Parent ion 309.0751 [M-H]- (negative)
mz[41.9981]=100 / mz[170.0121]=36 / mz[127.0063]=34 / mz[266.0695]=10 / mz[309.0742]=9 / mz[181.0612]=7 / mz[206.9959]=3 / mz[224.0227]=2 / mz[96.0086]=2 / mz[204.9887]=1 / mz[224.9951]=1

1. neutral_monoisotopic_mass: 310.0833
2. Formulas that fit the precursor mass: C10H19Cl2F3N2O (-0.9 ppm), C7H15F4N4O3P (+1.9 ppm), C16H13F3O3 (+2.2 ppm), C13H15ClN4O3 (-2.9 ppm); 32 CHNOPSFCl formulas within 5 ppm
3. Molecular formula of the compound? C13H15ClN4O3
4. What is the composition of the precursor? C13H14ClN4O3-
5. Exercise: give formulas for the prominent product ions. 266.0695 C12H13ClN3O2-; 181.0612 C8H9N2O3-; 170.0121 C6H5ClN3O-; 127.0063 C5H4ClN2-; 41.9981 CNO-
6. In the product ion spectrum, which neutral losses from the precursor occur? CHNO (isocyanic acid) to 266.0695
7. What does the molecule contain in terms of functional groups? imide, urea, pyridine, aryl chloride
8. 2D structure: CC(C)N1C(=O)CC(NC(=O)Nc2cncc(Cl)c2)C1=O
9. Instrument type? Orbitrap ID-X
10. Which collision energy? 20% (normalized)
